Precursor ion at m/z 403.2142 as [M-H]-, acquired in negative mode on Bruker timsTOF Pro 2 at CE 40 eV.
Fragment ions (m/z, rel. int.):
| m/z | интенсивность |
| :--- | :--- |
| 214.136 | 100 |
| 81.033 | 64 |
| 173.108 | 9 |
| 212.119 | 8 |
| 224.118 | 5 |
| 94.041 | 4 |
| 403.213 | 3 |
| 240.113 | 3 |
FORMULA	C24H28N4O2
SMILES	CC(C)c1ccc(Cn2nccc2NC(=O)C(=O)NC(C)(C)c2ccccc2)cc1
NAME	N'-(2-phenylpropan-2-yl)-N-(1-{[4-(propan-2-yl)phenyl]methyl}-1H-pyrazol-5-yl)ethanediamide
